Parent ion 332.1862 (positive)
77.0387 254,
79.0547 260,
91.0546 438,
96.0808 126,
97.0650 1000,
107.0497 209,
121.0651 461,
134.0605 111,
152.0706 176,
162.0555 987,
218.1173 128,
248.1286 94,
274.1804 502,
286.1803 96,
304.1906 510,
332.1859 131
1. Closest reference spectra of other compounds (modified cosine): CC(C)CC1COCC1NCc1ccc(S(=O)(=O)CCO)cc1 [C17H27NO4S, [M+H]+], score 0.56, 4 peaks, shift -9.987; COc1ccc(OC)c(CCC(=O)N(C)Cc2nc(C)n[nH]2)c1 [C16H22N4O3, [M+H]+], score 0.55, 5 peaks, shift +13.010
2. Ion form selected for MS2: [M+H-NH3]+
3. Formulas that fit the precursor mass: C19H28N2O4 (+1.6 ppm), C20H29FN2S (+5.5 ppm), C12H25FN8O3 (+6.1 ppm), C9H27ClF2N10 (-6.3 ppm), C22H30ClF (+10.0 ppm); 31 CHNOPSFCl formulas within 10 ppm
4. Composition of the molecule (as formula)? C19H28N2O4
5. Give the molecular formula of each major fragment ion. 304.1906 C18H26NO3+; 274.1804 C17H24NO2+; 162.0555 C9H8NO2+; 121.0651 C8H9O+; 97.0650 C6H9O+; 91.0546 C7H7+; 79.0547 C6H7+; 77.0387 C6H5+
6. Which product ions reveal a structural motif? 91.0546 = benzyl/tropylium; 77.0387 = phenyl
7. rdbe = 7
8. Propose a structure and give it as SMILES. CCC(C)c1ccccc1OCC(=O)NCC1(C(N)=O)CCOCC1
9. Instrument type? Bruker timsTOF Pro 2
10. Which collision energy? stepped 20/40/60 eV
11. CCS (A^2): 183.2
